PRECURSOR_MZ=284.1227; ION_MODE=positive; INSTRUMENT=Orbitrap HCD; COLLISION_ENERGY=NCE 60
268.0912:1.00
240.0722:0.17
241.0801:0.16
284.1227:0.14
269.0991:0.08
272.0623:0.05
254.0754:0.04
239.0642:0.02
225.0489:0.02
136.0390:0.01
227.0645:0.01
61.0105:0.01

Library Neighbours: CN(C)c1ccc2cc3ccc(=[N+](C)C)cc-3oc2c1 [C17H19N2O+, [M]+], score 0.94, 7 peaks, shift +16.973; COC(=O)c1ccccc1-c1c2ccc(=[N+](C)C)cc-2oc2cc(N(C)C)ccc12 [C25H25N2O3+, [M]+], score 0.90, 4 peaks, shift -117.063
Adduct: [M]+
Formula: C16H18N3S+
Fragments: 269.0991 C15H15N3S+, 268.0912 C15H14N3S+, 254.0754 C14H12N3S+, 241.0801 C14H13N2S+, 240.0722 C14H12N2S+
Neutral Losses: CH3 (a methyl radical) to 269.0991
Smiles: CN(C)c1ccc2nc3ccc(=[N+](C)C)cc-3sc2c1
